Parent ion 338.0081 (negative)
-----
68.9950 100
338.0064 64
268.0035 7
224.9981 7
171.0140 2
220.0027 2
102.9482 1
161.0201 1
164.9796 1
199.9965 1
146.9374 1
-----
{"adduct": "[M-H]-", "candidate_formulas": "C13H7F6NOS (+0.4 ppm), C15H6ClN5O3 (-1.6 ppm), C16H6F5NS (+3.7 ppm), C11H7FN5O5P (-4.4 ppm); 59 CHNOPSFCl formulas within 5 ppm", "formula": "C13H7F6NOS", "smiles": "O=C(Nc1ccc(-c2ccccc2C(F)(F)F)s1)C(F)(F)F", "instrument": "Orbitrap ID-X, MSn scans merged into one pseudo-MS2", "collision_energy": "NCE 20/30/40/45/60 merged"}
